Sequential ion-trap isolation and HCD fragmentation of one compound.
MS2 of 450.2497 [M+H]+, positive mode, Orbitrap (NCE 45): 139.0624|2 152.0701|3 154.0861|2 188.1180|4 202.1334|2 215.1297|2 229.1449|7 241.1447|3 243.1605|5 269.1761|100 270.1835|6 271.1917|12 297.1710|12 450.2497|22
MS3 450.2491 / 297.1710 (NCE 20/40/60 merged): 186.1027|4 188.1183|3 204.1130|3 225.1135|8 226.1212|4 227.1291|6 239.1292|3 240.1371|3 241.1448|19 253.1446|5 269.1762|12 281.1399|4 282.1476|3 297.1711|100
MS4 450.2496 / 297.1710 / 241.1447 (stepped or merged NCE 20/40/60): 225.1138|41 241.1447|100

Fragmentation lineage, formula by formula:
C25H32N5O3+, minus C8H11NO2 gives C17H21N4O+, minus C3H4O gives C14H17N4+
Which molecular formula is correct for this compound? C25H31N5O3
Compound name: 1-{2,3-DIETHYLPYRIDO[2,3-B]PYRAZIN-7-YL}-N-(2,4-DIMETHOXYPHENYL)PIPERIDINE-3-CARBOXAMIDE
Output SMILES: CCc1nc2cc(N3CCCC(C(=O)Nc4ccc(OC)cc4OC)C3)cnc2nc1CC
